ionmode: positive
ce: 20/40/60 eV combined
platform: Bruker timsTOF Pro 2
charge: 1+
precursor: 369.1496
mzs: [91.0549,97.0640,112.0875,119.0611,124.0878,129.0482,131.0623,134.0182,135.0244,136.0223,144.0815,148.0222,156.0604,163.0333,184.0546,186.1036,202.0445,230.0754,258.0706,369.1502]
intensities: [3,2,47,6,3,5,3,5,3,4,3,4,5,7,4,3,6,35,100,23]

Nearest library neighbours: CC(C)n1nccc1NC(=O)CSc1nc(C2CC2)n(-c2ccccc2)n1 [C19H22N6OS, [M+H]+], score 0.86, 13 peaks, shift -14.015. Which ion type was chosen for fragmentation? [M+H]+. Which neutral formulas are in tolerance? C18H20N6OS (+1.1 ppm), C17H24F4O2S (-2.7 ppm), C15H18F2N6O3 (+4.0 ppm), C20H20F4O2 (+6.5 ppm), C20H29ClS2 (+6.5 ppm); 97 CHNOPSFCl formulas within 10 ppm. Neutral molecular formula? C18H20N6OS. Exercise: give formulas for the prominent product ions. 258.0706 C13H12N3OS+, 230.0754 C12H12N3S+, 202.0445 C10H8N3S+, 156.0604 C6H10N3S+, 112.0875 C5H10N3+. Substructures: amide; thioether; benzene ring; pyrazole. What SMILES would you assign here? Cc1cc(NC(=O)CSc2nc(C3CC3)n(-c3ccccc3)n2)n(C)n1. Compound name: 2-[(5-cyclopropyl-1-phenyl-1H-1,2,4-triazol-3-yl)sulfanyl]-N-(1,3-dimethyl-1H-pyrazol-5-yl)acetamide.
